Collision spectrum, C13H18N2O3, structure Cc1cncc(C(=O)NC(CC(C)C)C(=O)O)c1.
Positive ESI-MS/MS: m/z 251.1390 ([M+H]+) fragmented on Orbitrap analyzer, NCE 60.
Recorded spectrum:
70.065 0.218 "C4H8N+"
92.049 0.141 "C6H6N+"
93.057 1.000 "C6H7N+"
94.065 0.487 "C6H8N+"
96.044 0.048 "C5H6NO+"
110.060 0.152 "C6H8NO+"
120.044 0.113 "C7H6NO+"
120.068 0.136 "C7H8N2+"
121.076 0.093 "C7H9N2+"
122.060 0.440 "C7H8NO+"
137.071 0.308 "C7H9N2O+"
148.063 0.420 "C8H8N2O+"
149.071 0.537 "C8H9N2O+"
161.071 0.142 "C9H9N2O+"
163.087 0.063 "C9H11N2O+"
205.134 0.114 "C12H17N2O+"
